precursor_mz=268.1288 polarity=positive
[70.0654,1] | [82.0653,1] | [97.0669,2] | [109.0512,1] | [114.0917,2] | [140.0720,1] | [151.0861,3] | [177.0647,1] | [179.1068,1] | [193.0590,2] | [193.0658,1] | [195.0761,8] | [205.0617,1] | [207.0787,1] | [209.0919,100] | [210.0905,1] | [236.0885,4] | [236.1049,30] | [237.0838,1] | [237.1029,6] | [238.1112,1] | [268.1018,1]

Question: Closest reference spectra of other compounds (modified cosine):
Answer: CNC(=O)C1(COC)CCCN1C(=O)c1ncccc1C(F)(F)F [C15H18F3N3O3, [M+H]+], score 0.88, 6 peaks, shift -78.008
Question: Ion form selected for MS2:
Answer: [M+H]+
Question: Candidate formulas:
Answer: C12H17N3O4 (-1.4 ppm), C7H18ClN7O2 (+1.8 ppm), C13H18FN3S (+3.7 ppm), C11H20F2NO2P (+5.8 ppm), C10H16F3N3O2 (+7.7 ppm); 16 CHNOPSFCl formulas within 10 ppm
Question: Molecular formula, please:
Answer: C12H17N3O4
Question: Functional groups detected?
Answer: amide; methoxy; pyrrolidine
Question: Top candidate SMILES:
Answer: CNC(=O)C1(COC)CCCN1C(=O)c1ccon1
Question: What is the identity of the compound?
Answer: 2-(methoxymethyl)-N-methyl-1-(1,2-oxazole-3-carbonyl)pyrrolidine-2-carboxamide
Question: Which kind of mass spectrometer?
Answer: Bruker timsTOF Pro 2
Question: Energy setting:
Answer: 20 eV
Question: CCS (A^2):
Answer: 154.1
